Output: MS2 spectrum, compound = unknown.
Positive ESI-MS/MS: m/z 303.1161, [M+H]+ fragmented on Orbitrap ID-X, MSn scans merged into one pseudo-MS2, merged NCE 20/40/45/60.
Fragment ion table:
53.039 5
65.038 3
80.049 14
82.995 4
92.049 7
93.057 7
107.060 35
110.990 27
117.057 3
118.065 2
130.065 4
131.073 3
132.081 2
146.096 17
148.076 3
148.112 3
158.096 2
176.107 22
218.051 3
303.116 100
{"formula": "C16H18N2O2S", "smiles": "O=C(NC(c1cccnc1)C1CCOCC1)c1ccsc1"}
